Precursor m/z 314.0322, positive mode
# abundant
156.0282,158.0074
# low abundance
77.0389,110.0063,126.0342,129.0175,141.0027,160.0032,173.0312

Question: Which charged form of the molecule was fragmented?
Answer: [M+H]+
Question: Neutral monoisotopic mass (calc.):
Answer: 313.0243
Question: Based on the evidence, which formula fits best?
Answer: C13H12FNO3S2
Question: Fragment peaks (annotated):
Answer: 158.0074 C6H5FNOS+, 156.0282 C7H7FNS+, 129.0175 C6H6FS+, 77.0389 C6H5+
Question: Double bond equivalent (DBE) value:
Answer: 8
Question: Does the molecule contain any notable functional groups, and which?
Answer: aniline nitrogen; sulfonamide; benzene ring; aryl fluoride
Question: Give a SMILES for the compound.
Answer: c1(S(=O)(=O)Nc2ccc(S(C)=O)c(F)c2)ccccc1
Question: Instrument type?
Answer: Bruker timsTOF Pro 2
Question: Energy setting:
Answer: 40 eV
Question: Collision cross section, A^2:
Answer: 171.2
